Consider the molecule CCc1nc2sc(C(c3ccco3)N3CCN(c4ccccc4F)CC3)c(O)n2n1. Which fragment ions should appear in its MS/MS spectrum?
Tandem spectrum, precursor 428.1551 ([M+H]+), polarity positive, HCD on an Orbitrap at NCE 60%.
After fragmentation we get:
m/z (Th) = 56.049; 119.013; 137.017; 138.071; 165.012; 181.114; 220.054; 248.049
I = 10; 5; 100; 25; 90; 17; 44; 22
assignment = C3H6N+; -; C6H5N2S+; C8H9FN+; C7H5N2OS+; C10H14FN2+; C10H10N3OS+; C11H10N3O2S+
